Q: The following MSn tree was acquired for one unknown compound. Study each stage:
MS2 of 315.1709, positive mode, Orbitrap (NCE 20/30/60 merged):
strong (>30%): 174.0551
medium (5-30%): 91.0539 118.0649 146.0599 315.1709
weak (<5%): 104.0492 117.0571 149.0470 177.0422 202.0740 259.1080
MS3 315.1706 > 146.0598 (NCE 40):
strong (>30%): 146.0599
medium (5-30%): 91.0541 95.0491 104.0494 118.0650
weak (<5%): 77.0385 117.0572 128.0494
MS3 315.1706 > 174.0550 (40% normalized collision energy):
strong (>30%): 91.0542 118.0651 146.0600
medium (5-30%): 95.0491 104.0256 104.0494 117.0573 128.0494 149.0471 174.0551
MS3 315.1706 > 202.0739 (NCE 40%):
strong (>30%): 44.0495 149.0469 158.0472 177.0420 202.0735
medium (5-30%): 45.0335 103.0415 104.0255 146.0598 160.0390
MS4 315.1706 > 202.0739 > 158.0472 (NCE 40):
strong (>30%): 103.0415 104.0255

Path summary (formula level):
C18H23N2O3+ -(C9H15NO2)-> C9H8NO+
C18H23N2O3+ -(C8H15NO)-> C10H8NO2+
C18H23N2O3+ -(C7H13O)-> C11H10N2O2+ -(C2H4O)-> C9H6N2O+
adduct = [M+H]+
formula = C18H22N2O3
smiles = c1ccc2[nH]c(C(=O)N3CCOCC3CC3CC3)c(OC)c2c1
